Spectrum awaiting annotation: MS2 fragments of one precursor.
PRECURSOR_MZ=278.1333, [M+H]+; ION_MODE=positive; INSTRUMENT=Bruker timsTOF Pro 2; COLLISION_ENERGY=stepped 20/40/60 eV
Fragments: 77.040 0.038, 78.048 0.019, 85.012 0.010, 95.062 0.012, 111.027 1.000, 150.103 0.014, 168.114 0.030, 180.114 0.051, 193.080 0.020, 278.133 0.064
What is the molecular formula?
C14H19N3OS
Any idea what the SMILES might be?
Cc1ccsc1CNC1CCOC1c1nccn1C
